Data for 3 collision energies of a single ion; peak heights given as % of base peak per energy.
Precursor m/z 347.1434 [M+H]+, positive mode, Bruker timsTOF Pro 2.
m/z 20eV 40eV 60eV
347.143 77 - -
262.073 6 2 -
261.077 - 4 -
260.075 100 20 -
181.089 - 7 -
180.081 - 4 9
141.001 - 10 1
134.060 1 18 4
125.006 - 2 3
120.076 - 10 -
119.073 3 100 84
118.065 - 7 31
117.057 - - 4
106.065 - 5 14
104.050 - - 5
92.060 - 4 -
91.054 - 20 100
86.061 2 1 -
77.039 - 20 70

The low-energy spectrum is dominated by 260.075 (C14H14NO2S+), the high-energy spectrum by 91.054 (C7H7+).
Which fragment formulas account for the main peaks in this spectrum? 260.075 C14H14NO2S+; 141.001 C6H5O2S+; 119.073 C8H9N+; 118.065 C8H8N+; 106.065 C7H8N+; 91.054 C7H7+; 77.039 C6H5+. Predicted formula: C18H22N2O3S. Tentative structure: Cc1ccc(CN2CCOCC2)cc1NS(=O)(=O)c1ccccc1.
